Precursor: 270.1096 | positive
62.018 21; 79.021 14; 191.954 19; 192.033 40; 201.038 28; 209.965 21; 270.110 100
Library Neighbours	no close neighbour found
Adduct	[M+Na]+
Neutral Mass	247.1208
Candidate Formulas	C12H19F2NS (-1.0 ppm), C9H18ClN5O (+1.6 ppm), C14H17NO3 (-1.9 ppm), C9H17F4NO2 (+3.4 ppm), C7H14FN7O2 (+4.4 ppm); 7 CHNOPSFCl formulas within 5 ppm
Formula	C14H17NO3
Smiles	Cc1cc(C)c(N2CC(C(=O)O)CC2=O)c(C)c1
Instrument	Orbitrap ID-X
Collision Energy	NCE 20%
